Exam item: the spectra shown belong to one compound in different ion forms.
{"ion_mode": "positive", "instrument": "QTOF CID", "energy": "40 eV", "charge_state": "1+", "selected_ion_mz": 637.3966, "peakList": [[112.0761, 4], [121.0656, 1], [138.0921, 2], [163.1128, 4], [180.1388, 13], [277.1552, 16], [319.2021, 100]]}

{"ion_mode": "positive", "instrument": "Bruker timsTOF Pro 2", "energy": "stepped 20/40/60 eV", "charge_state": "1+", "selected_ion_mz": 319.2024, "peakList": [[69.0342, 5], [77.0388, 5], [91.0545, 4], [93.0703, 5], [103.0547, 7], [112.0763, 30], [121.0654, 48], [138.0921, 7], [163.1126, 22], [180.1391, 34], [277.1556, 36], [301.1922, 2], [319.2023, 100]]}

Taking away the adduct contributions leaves 318.1947 from 637.3966 as [2M+H]+; 318.1951 from 319.2024 as [M+H]+.
formula	C18H26N2O3
fragments	from the [M+H]+ precursor, 277.1556 C15H21N2O3+; 180.1391 C11H18NO+; 163.1126 C11H15O+; 121.0654 C8H9O+; 112.0763 C6H10NO+
smiles	CCCOc1cccc(CCNC(=O)C2CC(C)CC(=O)N2)c1
